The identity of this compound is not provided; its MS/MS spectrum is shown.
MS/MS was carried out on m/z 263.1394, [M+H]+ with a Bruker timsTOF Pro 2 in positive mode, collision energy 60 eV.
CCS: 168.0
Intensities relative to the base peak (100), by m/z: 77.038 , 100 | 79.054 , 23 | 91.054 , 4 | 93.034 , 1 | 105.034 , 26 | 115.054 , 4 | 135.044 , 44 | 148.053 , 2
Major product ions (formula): 135.044 C8H7O2+, 105.034 C7H5O+, 77.038 C6H5+
What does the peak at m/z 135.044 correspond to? C8H7O2+
Assigned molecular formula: C14H18N2O3
Substructures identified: amide; secondary amine; benzene ring
What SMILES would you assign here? O=C(CNCC1CC1)NCc1cccc2c1OCO2
